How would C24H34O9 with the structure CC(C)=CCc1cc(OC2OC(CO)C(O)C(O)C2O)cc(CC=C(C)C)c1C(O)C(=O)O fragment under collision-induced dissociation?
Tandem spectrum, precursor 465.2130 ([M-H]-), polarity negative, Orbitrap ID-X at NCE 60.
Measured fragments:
Intense (> 30 %): m/z 59.013
Moderate (5–30 %): m/z 85.029, 71.013
Faint (≤ 5 %): m/z 259.169, 113.024, 101.024, 95.014, 89.024, 72.993, 57.034, 55.019
